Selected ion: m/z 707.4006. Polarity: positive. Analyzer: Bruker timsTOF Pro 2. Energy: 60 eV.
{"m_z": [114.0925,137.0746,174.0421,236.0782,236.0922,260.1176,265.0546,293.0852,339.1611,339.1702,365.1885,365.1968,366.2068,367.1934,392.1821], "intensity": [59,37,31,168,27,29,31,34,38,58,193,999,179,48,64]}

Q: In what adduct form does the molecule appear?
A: [2M+Na]+
Q: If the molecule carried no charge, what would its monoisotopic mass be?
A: 342.2056
Q: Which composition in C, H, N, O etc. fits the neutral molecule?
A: C19H26N4O2
Q: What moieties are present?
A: urea, benzene ring, piperidine, pyrazole
Q: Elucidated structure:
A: CCOC1CCCN(C(=O)NCCc2ccn(-c3ccccc3)n2)C1
